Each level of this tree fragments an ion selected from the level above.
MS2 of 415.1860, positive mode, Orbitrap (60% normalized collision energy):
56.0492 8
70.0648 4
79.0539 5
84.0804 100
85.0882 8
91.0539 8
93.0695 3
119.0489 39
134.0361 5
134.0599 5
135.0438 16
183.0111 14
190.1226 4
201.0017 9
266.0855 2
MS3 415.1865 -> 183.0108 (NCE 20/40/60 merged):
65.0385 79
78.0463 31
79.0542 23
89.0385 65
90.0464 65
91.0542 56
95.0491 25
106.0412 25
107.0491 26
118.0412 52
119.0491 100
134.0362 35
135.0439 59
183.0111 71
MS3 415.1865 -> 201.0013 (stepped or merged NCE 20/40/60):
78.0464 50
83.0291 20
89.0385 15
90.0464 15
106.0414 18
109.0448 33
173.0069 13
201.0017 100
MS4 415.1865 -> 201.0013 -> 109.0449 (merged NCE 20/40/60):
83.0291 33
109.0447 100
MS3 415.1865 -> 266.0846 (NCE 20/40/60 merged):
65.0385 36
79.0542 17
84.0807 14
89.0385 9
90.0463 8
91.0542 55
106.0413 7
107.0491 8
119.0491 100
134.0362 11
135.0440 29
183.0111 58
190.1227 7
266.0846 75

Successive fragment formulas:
C20H29F2N2O3S+ -(C12H22F2N2)-> C8H7O3S+
C20H29F2N2O3S+ -(C7H13F2N)-> C13H16NO3S+
- Precursor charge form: [M+H]+
- Empirical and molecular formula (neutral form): C20H28F2N2O3S
- What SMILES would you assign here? Cc1ccc(S(=O)(=O)N2CCCCC2)cc1C(=O)NCC1CCC(F)(F)CC1
